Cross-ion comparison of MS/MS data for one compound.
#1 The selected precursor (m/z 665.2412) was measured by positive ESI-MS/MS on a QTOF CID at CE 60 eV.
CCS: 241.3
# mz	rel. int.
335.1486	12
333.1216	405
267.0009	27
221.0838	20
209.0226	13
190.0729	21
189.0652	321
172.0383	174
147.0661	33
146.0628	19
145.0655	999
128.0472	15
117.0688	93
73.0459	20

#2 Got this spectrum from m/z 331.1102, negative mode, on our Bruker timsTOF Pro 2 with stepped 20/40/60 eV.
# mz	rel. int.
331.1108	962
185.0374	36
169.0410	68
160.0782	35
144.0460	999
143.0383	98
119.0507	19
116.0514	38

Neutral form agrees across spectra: 332.1170 from 665.2412 as [2M+H]+, 332.1175 from 331.1102 as [M-H]-.
Q: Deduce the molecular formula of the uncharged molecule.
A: C20H16N2O3
Q: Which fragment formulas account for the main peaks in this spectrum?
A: from the [2M+H]+ precursor, 333.1216 C20H17N2O3+, 189.0652 C10H9N2O2+, 172.0383 C10H6NO2+, 145.0655 C10H9O+, 117.0688 C9H9+
Q: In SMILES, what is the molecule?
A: CC(NC(=O)c1c[nH]c(=O)c2ccccc12)c1cc2ccccc2o1
Q: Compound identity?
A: N-[1-(1-benzofuran-2-yl)ethyl]-1-oxo-1,2-dihydroisoquinoline-4-carboxamide
